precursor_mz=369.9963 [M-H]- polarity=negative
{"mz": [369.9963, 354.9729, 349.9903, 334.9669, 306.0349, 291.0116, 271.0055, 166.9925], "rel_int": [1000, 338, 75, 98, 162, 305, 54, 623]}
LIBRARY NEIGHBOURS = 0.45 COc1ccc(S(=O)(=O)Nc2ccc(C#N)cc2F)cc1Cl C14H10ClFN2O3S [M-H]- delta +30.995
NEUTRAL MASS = 371.0051
CANDIDATE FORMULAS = C14H11FNO6PS (+1.9 ppm), C11H9F4N3O3S2 (+3.9 ppm), C13H7F6NO3S (-4.1 ppm); 79 CHNOPSFCl formulas within 5 ppm
FORMULA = C13H7F6NO3S
PRECURSOR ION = C13H6F6NO3S-
NAME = Batabulin
SMILES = COc1ccc(NS(=O)(=O)c2c(F)c(F)c(F)c(F)c2F)cc1F
INSTRUMENT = Orbitrap ID-X
COLLISION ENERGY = 20% (normalized)
